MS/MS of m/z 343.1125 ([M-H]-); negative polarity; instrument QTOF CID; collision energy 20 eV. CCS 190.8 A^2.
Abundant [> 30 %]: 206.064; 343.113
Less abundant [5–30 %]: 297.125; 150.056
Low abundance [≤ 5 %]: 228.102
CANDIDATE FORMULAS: C18H20N2O3S (+0.9 ppm), C15H27ClF2S2 (-3.8 ppm), C11H20F3N4O3P (-7.9 ppm), C12H20ClF3N4O2 (-8.5 ppm); 81 CHNOPSFCl formulas within 10 ppm
FORMULA: C18H20N2O3S
RDBE: 10
SMILES: Cc1ccoc1C(=O)N1CSCC1C(=O)Nc1cccc(C)c1C
